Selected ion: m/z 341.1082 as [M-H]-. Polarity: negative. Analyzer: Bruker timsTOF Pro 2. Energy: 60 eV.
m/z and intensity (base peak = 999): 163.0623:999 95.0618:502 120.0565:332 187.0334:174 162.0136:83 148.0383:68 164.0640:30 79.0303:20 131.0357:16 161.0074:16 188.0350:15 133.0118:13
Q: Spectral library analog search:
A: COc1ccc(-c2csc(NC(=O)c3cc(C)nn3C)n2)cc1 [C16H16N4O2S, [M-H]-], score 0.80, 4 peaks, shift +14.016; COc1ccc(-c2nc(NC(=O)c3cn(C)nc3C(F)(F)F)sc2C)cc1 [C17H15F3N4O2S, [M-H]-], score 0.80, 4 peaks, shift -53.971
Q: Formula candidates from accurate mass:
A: C18H24Cl2O2 (+0.4 ppm), C17H24ClO3P (+0.9 ppm), C17H18N4O2S (+1.3 ppm), C12H22O11 (-2.1 ppm), C24H19Cl (-6.0 ppm); 77 CHNOPSFCl formulas within 10 ppm
Q: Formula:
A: C17H18N4O2S
Q: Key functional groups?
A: amide, methoxy, benzene ring, pyrazole, thiazole
Q: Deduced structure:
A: COc1ccc(C)cc1-c1csc(NC(=O)c2cnn(C)c2C)n1
